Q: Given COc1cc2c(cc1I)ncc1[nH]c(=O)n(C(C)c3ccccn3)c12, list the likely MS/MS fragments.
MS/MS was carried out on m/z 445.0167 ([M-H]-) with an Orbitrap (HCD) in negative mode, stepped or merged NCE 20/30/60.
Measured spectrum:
high (> 30 %)	126.904 [I-], 338.950 [C11H6IN3O2-]
mid (5–30 %)	323.926 [C10H3IN3O2-], 445.015 [C18H14IN4O2-]
low (≤ 5 %)	339.957 [C11H7IN3O2-]
